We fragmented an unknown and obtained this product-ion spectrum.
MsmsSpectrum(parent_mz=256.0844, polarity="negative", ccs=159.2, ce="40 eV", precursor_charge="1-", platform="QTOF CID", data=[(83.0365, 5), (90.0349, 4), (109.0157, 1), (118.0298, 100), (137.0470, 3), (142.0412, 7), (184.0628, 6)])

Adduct [M-H]- -> M = 256.0844 + 1.0073 = 257.0917 Da
Against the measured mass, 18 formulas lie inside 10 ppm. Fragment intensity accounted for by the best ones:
C12H11N5O2 +1.6 ppm, 100%
C10H16N3O3P -4.9 ppm, 95%
C7H12ClN9 +4.9 ppm, 95%
C11H16ClN3O2 -5.6 ppm, 95%
C11H15NO6 +6.8 ppm, 95%
The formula C12H11N5O2 best accounts for the observed fragments, at +1.6 ppm and RDBE 10.
Assigned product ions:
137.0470 C5H5N4O-, loss of C7H5NO
118.0298 C7H4NO-, loss of C5H6N4O
90.0349 C6H4N-, loss of C6H6N4O2
83.0365 C2H3N4-, loss of C10H7NO2
The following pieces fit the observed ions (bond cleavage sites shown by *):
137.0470 *C(C)C(=O)Nc1nnc[nH]1
118.0298 *Oc1ccc(C#N)cc1
83.0365 *Nc1nnc[nH]1
So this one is 2-(4-cyanophenoxy)-N-(4H-1,2,4-triazol-3-yl)propanamide, C12H11N5O2, with SMILES O=C(Nc1nnc[nH]1)C(C)Oc1ccc(C#N)cc1.
A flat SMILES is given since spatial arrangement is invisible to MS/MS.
